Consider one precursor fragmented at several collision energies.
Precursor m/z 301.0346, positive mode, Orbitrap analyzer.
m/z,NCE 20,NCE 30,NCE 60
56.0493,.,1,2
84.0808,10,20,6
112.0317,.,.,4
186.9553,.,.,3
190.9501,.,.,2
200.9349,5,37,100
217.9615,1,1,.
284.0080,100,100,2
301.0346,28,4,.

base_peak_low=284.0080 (C12H12BrFNO+); base_peak_high=200.9349 (C7H3BrFO+)
What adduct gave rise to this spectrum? [M+H]+. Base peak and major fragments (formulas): 284.0080 C12H12BrFNO+; 200.9349 C7H3BrFO+; 84.0808 C5H10N+. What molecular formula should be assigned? C12H14BrFN2O. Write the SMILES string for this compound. NCC1CCCN1C(=O)c1ccc(Br)cc1F.
